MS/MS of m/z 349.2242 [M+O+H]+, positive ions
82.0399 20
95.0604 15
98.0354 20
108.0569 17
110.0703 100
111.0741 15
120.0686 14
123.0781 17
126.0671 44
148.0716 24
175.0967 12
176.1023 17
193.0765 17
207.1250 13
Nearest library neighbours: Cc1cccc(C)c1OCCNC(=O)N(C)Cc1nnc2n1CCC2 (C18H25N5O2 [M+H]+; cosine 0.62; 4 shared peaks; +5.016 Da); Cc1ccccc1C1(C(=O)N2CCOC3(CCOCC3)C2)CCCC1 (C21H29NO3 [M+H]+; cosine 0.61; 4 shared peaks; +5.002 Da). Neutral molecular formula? C18H28N4O2. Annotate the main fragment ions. 110.0703 C5H8N3+; 108.0569 C5H6N3+; 82.0399 C3H4N3+. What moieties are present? amide; methoxy; pyrrolidine. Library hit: (2S,4R)-1-cycloheptanecarbonyl-4-methoxy-2-{5H,6H,7H-pyrrolo[2,1-c][1,2,4]triazol-3-yl}pyrrolidine. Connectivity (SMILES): COC1CC(c2nnc3n2CCC3)N(C(=O)C2CCCCCC2)C1. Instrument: Bruker timsTOF Pro 2. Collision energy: 60 eV. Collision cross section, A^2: 189.1.
